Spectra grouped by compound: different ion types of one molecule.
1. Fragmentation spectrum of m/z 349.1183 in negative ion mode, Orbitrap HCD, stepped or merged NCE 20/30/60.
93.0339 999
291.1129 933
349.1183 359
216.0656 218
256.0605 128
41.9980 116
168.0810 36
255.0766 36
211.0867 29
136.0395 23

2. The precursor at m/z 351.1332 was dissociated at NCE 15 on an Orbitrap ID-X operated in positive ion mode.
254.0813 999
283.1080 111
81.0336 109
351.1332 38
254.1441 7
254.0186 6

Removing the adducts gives 350.1256 from 349.1183 as [M-H]-, 350.1259 from 351.1332 as [M+H]+.
Q: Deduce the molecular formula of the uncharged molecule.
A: C20H18N2O4
Q: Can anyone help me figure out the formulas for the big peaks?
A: from the [M+H]+ precursor, 283.1080 C16H15N2O3+; 254.0813 C15H12NO3+; 81.0336 C5H5O+
Q: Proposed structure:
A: O=C(COc1ccccc1)Nc1cccc(C(=O)NCc2ccco2)c1
